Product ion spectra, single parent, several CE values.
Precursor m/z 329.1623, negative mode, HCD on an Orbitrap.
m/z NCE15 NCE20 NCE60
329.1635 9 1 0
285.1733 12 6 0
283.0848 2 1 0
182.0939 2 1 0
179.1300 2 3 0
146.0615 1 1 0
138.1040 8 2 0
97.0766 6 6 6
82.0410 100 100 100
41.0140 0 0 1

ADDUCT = [M-H]-
FORMULA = C17H22N4O3
SMILES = CC(C)Cn1ncnc1CN1CCOc2ccccc2C1C(=O)O
